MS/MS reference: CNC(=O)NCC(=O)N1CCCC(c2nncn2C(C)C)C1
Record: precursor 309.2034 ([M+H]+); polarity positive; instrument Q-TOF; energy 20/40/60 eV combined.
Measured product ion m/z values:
309.204 : 13 C14H25N6O2+; 278.162 : 48 C13H20N5O2+; 252.183 : 86 C12H22N5O+; 236.115 : 23 C10H14N5O2+; 235.156 : 25 C12H19N4O+; 218.104 : 15 C10H12N5O+; 195.161 : 100 C10H19N4+; 193.109 : 24 C9H13N4O+; 179.093 : 5 C8H11N4O+; 166.134 : 6 C9H16N3+; 153.114 : 67 C7H13N4+; 151.098 : 9 C7H11N4+; 136.087 : 14 C7H10N3+; 124.088 : 72 C6H10N3+; 122.072 : 12 C6H8N3+; 96.056 : 7 C4H6N3+
